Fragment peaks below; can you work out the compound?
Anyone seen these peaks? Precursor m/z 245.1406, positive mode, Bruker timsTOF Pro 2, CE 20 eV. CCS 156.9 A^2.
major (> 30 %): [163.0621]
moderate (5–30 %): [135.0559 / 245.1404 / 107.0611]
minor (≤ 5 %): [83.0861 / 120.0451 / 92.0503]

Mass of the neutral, [M+H]+ basis: 245.1406 - 1.0073 = 244.1333 Da
10 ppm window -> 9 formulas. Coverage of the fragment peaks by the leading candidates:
C5H18ClFN8 +2.6 ppm, 24%
C13H16N4O +3.7 ppm, 100%
C13H24S2 +5.7 ppm, 76%
Formula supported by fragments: C13H16N4O, +3.7 ppm, RDBE 8.
Product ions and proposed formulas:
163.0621 C7H7N4O+, loss of C6H10
83.0861 C6H11+, loss of C7H6N4O
Identified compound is 1-(cyclopentylmethyl)-4-phenyl-4,5-dihydro-1H-1,2,3,4-tetrazol-5-one; C13H16N4O; O=c1n(CC2CCCC2)nnn1-c1ccccc1
